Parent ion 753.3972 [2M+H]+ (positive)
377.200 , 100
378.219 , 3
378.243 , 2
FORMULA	C19H28N4O2S
INSTRUMENT	Bruker timsTOF Pro 2
COLLISION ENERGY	20 eV
CCS	262.5
